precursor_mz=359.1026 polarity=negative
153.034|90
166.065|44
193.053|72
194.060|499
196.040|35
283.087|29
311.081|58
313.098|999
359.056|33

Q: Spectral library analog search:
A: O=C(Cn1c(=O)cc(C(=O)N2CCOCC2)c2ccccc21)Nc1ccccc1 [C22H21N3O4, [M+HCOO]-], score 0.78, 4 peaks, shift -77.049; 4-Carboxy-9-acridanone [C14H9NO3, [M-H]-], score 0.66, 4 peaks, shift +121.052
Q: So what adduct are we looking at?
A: [M+HCOO]-
Q: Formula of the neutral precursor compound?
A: C20H14N2O2
Q: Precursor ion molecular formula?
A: C21H15N2O4-
Q: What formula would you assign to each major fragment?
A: 313.098 C20H13N2O2-, 194.060 C13H8NO-, 166.065 C12H8N-
Q: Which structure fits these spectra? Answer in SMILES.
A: O=C(Nc1ccccc1)c1ccc2noc(-c3ccccc3)c2c1
Q: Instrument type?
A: Orbitrap ID-X
Q: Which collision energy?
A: stepped or merged NCE 15/20/60
